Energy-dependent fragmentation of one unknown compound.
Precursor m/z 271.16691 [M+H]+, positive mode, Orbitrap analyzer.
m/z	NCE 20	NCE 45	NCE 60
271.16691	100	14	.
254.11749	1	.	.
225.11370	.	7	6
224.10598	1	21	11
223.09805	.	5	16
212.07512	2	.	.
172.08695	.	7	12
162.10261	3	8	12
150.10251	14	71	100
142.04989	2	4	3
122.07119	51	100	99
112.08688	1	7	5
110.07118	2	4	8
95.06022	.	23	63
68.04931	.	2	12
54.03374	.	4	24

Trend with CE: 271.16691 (C14H19N6+) dominant early, 150.10251 (C8H12N3+) dominant late.
FORMULA	C14H18N6
SMILES	Cn1nc(N)c2c1CN(c1ncnc3c1CCCC3)C2
